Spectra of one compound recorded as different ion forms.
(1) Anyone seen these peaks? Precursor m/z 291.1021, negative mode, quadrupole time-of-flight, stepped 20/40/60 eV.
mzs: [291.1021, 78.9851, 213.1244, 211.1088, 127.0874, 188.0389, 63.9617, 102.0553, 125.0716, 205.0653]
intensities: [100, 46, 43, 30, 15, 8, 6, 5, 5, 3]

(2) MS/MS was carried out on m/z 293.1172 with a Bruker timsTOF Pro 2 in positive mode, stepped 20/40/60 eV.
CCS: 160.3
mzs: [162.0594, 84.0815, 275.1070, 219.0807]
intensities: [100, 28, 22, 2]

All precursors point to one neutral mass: 292.1094 from 291.1021 as [M-H]-; 292.1099 from 293.1172 as [M+H]+.
FORMULA: C11H20N2O5S
FRAGMENTS: from the [M+H]+ precursor, 275.1070 C11H19N2O4S+, 162.0594 C6H12NO2S+, 84.0815 C5H10N+
SMILES: CC(CNC(=O)C1CCCCN1S(C)(=O)=O)C(=O)O
